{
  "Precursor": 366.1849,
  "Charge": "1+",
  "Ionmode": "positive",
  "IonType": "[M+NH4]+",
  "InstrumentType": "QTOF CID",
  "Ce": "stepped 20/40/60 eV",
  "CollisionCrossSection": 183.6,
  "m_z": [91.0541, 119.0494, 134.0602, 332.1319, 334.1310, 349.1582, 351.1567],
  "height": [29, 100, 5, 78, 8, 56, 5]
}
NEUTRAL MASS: 348.1508
PRECURSOR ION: C18H28N3O3S+
FRAGMENTS: 349.1582 C18H25N2O3S+; 332.1319 C18H22NO3S+; 119.0494 C8H7O+
NEUTRAL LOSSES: H3N (ammonia from the adduct) to 349.1582
DIAGNOSTIC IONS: 91.0541 = benzyl/tropylium
FORMULA: C18H24N2O3S
RDBE: 8
GROUPS: amide; sulfonamide; benzene ring
SMILES: C1CC23CS(=O)(=O)N(Cc4cccc(C(N)=O)c4)C2CC1C3(C)C
NAME: 3-{[(1S,5R,7R)-10,10-dimethyl-3,3-dioxo-3lambda6-thia-4-azatricyclo[5.2.1.0,1,5]decan-4-yl]methyl}benzamide
